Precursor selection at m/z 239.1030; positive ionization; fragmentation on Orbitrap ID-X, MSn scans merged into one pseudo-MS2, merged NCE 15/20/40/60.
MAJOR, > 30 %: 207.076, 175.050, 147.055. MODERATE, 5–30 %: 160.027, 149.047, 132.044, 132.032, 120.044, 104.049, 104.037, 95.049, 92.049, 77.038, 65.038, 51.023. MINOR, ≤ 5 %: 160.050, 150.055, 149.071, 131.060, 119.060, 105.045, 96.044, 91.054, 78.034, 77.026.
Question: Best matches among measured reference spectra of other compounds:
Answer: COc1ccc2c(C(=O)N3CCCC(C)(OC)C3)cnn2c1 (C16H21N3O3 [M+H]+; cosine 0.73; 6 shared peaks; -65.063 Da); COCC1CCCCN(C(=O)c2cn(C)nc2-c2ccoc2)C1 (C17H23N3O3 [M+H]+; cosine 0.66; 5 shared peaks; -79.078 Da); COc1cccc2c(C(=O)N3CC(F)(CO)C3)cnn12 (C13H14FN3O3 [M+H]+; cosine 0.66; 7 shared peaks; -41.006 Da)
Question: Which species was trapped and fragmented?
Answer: [M+H]+
Question: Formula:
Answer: C11H14N2O4
Question: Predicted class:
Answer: Benzenoids / Benzene and substituted derivatives
Question: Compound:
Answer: Obtucarbamate A
Question: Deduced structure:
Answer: COC(=O)Nc1ccc(C)c(NC(=O)OC)c1
